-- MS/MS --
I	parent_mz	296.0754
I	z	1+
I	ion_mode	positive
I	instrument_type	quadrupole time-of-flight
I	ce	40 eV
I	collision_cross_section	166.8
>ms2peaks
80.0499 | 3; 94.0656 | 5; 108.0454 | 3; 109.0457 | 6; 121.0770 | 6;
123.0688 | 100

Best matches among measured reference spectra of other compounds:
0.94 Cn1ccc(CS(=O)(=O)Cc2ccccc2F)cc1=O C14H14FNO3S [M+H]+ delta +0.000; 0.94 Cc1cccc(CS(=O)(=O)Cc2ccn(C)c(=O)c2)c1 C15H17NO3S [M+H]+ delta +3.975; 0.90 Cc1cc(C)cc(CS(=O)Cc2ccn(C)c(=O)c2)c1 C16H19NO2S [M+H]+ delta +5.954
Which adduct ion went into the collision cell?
[M+H]+
Give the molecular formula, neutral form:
C14H14FNO3S
Can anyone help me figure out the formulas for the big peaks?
109.0457 C7H6F+; 94.0656 C6H8N+
What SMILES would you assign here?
Cn1ccc(CS(=O)(=O)Cc2ccc(F)cc2)cc1=O
